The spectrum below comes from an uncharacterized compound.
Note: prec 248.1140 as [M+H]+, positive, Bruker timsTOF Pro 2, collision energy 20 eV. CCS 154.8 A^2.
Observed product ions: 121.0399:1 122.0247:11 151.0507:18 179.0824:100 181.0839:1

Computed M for [M+H]+: 248.1140 - 1.0073 = 247.1067
Formula: C11H13N5O2, -0.8 ppm, RDBE 8 (one of 11 candidates at 10 ppm).
Product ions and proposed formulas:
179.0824 C9H11N2O2+, loss of C2H3N3
151.0507 C7H7N2O2+, loss of C4H7N3
122.0247 C6H4NO2+, loss of C5H10N4
Give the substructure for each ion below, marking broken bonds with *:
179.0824 *CCCNC(=O)c1cccnc1O
151.0507 *CNC(=O)c1cccnc1O
122.0247 *C(=O)c1cccnc1O
These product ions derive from O=C(NCCCn1cncn1)c1cccnc1O, molecular formula C11H13N5O2.
